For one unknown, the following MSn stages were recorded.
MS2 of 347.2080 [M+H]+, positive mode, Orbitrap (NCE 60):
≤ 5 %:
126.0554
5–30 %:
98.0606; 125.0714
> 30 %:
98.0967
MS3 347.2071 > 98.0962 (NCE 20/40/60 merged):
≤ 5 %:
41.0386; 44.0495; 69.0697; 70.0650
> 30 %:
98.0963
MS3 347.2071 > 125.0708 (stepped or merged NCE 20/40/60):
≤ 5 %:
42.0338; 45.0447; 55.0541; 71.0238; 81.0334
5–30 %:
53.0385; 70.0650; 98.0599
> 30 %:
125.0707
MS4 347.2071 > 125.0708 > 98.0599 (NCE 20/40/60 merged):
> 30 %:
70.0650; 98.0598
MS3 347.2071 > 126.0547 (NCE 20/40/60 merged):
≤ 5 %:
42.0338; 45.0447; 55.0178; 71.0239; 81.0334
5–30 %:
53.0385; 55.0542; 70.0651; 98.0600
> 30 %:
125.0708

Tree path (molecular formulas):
C18H27N4O3+ -(C12H15N3O3)-> C6H12N+
C18H27N4O3+ -(C12H18N2O2)-> C6H9N2O+ -(CHN)-> C5H8NO+
C18H27N4O3+ -(C12H19N3O)-> C6H8NO2+
Q: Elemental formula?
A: C18H26N4O3
Q: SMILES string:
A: Cc1ncnc(OCC2CCN(C(=O)C3CCC(=O)NC3)CC2)c1C
